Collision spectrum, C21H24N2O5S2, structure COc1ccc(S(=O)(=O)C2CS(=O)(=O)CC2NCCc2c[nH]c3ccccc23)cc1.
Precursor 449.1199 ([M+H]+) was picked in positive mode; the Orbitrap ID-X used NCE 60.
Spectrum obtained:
144.0803 100 C10H10N+
132.0804 11 C9H10N+
117.0695 7
143.0726 4 C10H9N+
